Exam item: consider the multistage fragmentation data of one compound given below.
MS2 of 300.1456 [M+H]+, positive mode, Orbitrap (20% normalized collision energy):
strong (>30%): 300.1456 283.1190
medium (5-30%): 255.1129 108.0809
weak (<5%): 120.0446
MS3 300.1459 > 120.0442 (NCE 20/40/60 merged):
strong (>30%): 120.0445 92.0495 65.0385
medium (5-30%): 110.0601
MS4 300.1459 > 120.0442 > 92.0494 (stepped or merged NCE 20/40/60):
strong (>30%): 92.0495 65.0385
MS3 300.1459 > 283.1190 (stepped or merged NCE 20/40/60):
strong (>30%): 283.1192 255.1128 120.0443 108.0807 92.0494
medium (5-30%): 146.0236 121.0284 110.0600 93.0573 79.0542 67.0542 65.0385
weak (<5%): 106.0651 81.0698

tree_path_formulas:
C15H18N5O2+ -(C8H12N4O)-> C7H6NO+ -(CO)-> C6H6N+
C15H18N5O2+ -(H3N)-> C15H15N4O2+
1. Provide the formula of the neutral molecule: C15H17N5O2
2. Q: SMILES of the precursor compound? Cn1nnc2c1CC(C(=O)Nc1ccc(C(N)=O)cc1)CC2
